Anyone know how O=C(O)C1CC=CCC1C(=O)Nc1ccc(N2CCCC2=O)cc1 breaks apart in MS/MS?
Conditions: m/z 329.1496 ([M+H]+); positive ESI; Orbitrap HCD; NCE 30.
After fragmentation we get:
79.0540	87	C6H7+
81.0695	95	C6H9+
175.0866	284	C10H11N2O+
177.1021	883	C10H13N2O+
203.0811	146	C11H11N2O2+
217.0970	63	C12H13N2O2+
283.1438	315	C17H19N2O2+
311.1389	999	C18H19N2O3+
